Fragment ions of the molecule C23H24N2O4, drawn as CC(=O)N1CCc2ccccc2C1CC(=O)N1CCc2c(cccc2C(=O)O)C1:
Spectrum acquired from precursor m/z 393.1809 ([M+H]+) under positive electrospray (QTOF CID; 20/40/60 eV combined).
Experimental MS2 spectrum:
Tall (30-100%) | 132.0816 [C9H10N+] / 174.0921 [C11H12NO+]
Medium (5-30%) | 216.1027 [C13H14NO2+] / 220.0973 [C12H14NO3+] / 393.1815 [C23H25N2O4+]
Short (0-5%) | 105.0705 [C8H9+]
CCS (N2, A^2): 195.7
